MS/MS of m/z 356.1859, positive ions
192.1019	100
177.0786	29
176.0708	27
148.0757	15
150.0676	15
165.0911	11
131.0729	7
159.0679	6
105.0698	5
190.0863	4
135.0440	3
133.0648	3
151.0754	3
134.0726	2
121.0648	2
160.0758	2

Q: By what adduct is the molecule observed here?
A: [M+H]+
Q: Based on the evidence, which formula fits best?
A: C21H25NO4
Q: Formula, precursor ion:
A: C21H26NO4+
Q: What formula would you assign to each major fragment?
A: 192.1019 C11H14NO2+; 177.0786 C10H11NO2+; 176.0708 C10H10NO2+
Q: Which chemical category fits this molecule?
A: Protoberberine alkaloids and derivatives
Q: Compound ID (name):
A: Rotundine
Q: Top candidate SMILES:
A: c12cc(OC)c(OC)cc1CCN1Cc3c(ccc(OC)c3OC)CC21
Q: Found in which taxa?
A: Corydalis cava, Stephania venosa and others
Q: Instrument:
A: Orbitrap ID-X
Q: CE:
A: NCE 60
